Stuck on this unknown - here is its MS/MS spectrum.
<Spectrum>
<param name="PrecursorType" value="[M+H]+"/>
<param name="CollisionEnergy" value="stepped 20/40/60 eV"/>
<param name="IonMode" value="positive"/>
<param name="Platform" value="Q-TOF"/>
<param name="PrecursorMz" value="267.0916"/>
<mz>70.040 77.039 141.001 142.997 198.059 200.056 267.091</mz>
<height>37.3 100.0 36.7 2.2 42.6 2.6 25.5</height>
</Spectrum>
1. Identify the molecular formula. C11H14N4O2S
2. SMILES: CC(Cn1cncn1)NS(=O)(=O)c1ccccc1
3. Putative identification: N-[1-(1H-1,2,4-triazol-1-yl)propan-2-yl]benzenesulfonamide
